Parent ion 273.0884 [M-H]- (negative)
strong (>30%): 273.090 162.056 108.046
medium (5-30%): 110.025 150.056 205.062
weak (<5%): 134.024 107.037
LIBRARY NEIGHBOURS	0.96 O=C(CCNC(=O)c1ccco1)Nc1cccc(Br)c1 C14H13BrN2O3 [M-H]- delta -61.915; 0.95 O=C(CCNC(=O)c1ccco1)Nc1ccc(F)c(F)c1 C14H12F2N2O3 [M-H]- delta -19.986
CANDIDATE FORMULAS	C14H14N2O4 (+1.2 ppm), C12H16F2N2OS (+2.0 ppm), C11H18ClF3O2 (+3.4 ppm), C11H21ClF2OS (-4.7 ppm), C15H15FN2S (+6.1 ppm); 33 CHNOPSFCl formulas within 10 ppm
FORMULA	C14H14N2O4
FRAGMENTS	162.056 C9H8NO2-; 110.025 C5H4NO2-; 108.046 C6H6NO-
GROUPS	amide; phenol; benzene ring; furan
NAME	3-[(furan-3-yl)formamido]-N-(4-hydroxyphenyl)propanamide
SMILES	O=C(CCNC(=O)c1ccoc1)Nc1ccc(O)cc1
INSTRUMENT	Bruker timsTOF Pro 2
COLLISION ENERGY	20 eV
CCS	162.9
